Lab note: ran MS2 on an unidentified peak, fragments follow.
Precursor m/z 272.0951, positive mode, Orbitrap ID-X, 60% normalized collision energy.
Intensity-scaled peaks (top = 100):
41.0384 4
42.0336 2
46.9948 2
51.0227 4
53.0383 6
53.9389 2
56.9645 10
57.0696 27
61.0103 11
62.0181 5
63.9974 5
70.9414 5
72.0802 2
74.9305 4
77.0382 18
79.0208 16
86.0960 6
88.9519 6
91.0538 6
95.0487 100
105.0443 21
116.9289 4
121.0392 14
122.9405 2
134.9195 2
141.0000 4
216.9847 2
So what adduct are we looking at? [M+H]+. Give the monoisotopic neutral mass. 271.0878. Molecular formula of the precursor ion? C12H18NO4S+. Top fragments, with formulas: 95.0487 C6H7O+, 77.0382 C6H5+, 57.0696 C4H9+. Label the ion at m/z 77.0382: C6H5+. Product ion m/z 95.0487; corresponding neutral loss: C6H11NO3S. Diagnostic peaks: 77.0382 = phenyl; 57.0696 = butyl cation. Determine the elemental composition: C12H17NO4S. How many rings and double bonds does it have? 5. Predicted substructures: carboxylic acid, sulfonamide, benzene ring. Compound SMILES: CC(C)CN(CC(=O)O)S(=O)(=O)c1ccccc1.
